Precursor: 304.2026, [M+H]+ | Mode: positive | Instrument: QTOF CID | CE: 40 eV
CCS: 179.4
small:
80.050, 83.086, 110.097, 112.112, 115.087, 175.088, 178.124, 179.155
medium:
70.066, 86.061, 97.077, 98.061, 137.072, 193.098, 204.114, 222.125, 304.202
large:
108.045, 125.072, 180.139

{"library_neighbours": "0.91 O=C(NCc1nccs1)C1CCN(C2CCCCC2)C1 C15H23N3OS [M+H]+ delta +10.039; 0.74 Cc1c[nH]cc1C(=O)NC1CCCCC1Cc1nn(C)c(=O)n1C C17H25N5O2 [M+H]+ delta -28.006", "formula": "C17H25N3O2", "precursor_ion": "C17H26N3O2+", "groups": "amide, tertiary amine, pyridine, pyrrolidine", "smiles": "C1CCCC(N2CCC(C(=O)NCc3ncccc3O)C2)C1"}
